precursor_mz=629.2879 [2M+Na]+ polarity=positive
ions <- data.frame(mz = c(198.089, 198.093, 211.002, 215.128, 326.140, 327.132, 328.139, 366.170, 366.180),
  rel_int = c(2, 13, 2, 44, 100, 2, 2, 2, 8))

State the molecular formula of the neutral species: C15H18FN5O
Inferred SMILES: n1nc(C2CCCN2C(=O)c2cc(F)c[nH]2)ccc1N(C)C
Instrument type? Bruker timsTOF Pro 2
Which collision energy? stepped 20/40/60 eV
CCS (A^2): 238.9
